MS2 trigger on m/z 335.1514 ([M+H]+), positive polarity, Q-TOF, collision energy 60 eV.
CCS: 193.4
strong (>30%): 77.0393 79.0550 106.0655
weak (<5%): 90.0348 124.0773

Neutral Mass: 334.1430
Precursor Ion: C19H19N4O2+
Fragments: 106.0655 C7H8N+; 79.0550 C6H7+; 77.0393 C6H5+
Diagnostic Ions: 77.0393 = phenyl
Formula: C19H18N4O2
Rdbe: 13
Groups: amide, benzene ring, pyridine
Smiles: Cc1ccc(-c2nc(-c3ccc(C(=O)NC4CC4)cc3)no2)nc1C
Name: N-cyclopropyl-4-[5-(5,6-dimethylpyridin-2-yl)-1,2,4-oxadiazol-3-yl]benzamide
